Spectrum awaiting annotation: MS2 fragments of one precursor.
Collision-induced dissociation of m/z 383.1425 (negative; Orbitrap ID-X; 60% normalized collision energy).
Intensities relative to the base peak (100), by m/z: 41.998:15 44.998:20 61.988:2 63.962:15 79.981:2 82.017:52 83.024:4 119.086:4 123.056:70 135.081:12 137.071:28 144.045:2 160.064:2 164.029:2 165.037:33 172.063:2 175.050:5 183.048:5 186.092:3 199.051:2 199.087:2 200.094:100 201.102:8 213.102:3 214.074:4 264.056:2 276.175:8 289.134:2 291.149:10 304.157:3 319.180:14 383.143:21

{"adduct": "[M-H]-", "formula": "C21H24N2O3S", "smiles": "C1CCN2C(=O)C(C)c3cc(NS(=O)(=O)c4c(C)cc(C)cc4C)cc1c32"}
